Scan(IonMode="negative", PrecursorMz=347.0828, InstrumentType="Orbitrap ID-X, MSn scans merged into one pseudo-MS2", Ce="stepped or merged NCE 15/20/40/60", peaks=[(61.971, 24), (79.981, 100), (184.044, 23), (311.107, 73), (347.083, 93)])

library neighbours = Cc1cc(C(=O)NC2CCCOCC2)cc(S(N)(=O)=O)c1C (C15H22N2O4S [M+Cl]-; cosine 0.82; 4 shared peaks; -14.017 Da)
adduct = [M+Cl]-
neutral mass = 312.1144
formula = C14H20N2O4S
smiles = Cc1cc(S(N)(=O)=O)cc(C(=O)NCC2CCCO2)c1C
